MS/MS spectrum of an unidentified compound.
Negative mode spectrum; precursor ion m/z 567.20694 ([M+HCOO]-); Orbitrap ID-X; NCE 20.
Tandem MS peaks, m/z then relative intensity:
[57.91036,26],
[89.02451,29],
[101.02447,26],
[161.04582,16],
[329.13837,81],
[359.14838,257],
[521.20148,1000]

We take [M+HCOO]-, so the intact neutral weighs 567.20694 - 44.9982 = 522.2087 Da.
198 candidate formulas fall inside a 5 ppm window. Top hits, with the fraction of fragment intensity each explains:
C27H35FO7S 0.0 ppm, 98%
C23H26N10O5 -0.1 ppm, 98%
C25H37F3O4S2 +0.4 ppm, 98%
C25H29F3N4O5 -0.5 ppm, 98%
C26H34O11 -2.6 ppm, 98%
Fragment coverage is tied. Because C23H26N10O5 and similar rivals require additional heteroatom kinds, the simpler C26H34O11 is chosen (-2.6 ppm; RDBE 10).
Product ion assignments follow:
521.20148 C26H33O11-, loss of formic acid from the adduct (CH2O2)
359.14838 C20H23O6-, loss of C7H12O7
329.13837 C19H21O5-, loss of C8H14O8
Cleavage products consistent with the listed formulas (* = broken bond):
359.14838 *OCC1C(CO)Cc2cc(OC)c(O)cc2C1c1ccc(O)c(OC)c1
329.13837 *C1C(CO)Cc2cc(OC)c(O)cc2C1c1ccc(O)c(OC)c1
Natural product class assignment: Shikimates and Phenylpropanoids / Lignans / Arylnaphthalene and aryltetralin lignans
Organisms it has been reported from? Sedum sarmentosum, Eucalyptus globulus, Myrsine seguinii and 1 more
Confirmed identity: Isolariciresinol 9'-O-glucoside, C26H34O11, COc1cc(C2c3cc(O)c(OC)cc3CC(CO)C2COC2OC(CO)C(O)C(O)C2O)ccc1O
The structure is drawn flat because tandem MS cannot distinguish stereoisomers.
